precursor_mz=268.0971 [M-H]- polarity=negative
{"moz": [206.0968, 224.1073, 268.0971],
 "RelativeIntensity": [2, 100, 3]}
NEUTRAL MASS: 269.1052
FORMULA: C16H15NO3
FRAGMENTS: 224.1073 C15H14NO-
CLASS: Benzenoids > Benzene and substituted derivatives > Anilides
GROUPS: carboxylic acid, amide, benzene ring
NAME: Ftaxilide
SMILES: Cc1cccc(C)c1NC(=O)c1ccccc1C(=O)O
INSTRUMENT: Orbitrap ID-X
COLLISION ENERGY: 20% (normalized)
